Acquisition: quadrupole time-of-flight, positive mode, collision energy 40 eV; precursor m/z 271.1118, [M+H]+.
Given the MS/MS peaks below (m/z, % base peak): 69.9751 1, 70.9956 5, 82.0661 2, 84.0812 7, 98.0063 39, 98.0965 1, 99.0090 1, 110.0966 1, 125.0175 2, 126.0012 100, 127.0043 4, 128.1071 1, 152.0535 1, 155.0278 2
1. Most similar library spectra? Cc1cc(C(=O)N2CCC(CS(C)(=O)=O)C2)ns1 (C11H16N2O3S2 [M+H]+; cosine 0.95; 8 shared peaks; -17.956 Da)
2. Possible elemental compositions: C12H18N2O3S (+2.6 ppm), C10H20FO5P (+4.8 ppm), C13H11FN6 (+5.9 ppm), C11H21Cl2FN2 (-7.6 ppm); 28 CHNOPSFCl formulas within 10 ppm
3. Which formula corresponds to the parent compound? C12H18N2O3S
4. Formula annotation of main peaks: 126.0012 C5H4NOS+; 98.0063 C4H4NS+; 84.0812 C5H10N+
5. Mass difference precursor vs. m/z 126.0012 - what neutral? C7H15NO2
6. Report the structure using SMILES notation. c1(C(=O)N2CC(CO)OC(C)(C)C2)cc(C)sn1
7. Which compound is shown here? [6,6-dimethyl-4-(5-methyl-1,2-thiazole-3-carbonyl)morpholin-2-yl]methanol
